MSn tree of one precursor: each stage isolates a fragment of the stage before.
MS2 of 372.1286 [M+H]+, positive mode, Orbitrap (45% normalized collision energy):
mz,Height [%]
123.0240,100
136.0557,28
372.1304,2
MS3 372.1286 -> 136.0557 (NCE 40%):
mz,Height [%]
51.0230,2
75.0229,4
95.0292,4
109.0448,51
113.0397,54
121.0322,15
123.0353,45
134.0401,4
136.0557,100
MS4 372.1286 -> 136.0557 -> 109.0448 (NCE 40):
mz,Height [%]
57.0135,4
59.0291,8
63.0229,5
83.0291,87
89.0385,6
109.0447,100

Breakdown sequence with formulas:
C18H19FN5OS+ -(C10H12N4OS)-> C8H7FN+ -(CHN)-> C7H6F+
formula: C18H18FN5OS
smiles: c1(-c2csc(N(C)C(=O)c3ccc(F)cc3)n2)cc(NC(C)C)ncn1
name: FITM
